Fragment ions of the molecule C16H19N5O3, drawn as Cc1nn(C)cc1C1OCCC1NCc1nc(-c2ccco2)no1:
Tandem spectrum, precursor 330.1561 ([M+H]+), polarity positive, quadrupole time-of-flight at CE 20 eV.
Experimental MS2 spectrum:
    97.077;15% [C5H9N2+]
    109.077;50% [C6H9N2+]
    137.071;36% [C7H9N2O+]
    147.092;20% [C9H11N2+]
    163.111;16%
    164.119;72% [C9H14N3+]
    165.104;100% [C9H13N2O+]
    174.104;13% [C10H12N3+]
    176.119;87% [C10H14N3+]
    194.129;95% [C10H16N3O+]
    206.093;28% [C10H12N3O2+]
    234.088;27% [C11H12N3O3+]
    282.136;13% [C15H16N5O+]
    284.151;24% [C15H18N5O+]
    294.136;27% [C16H16N5O+]
    300.146;58% [C15H18N5O2+]
    312.146;82% [C16H18N5O2+]
    330.157;44% [C16H20N5O3+]
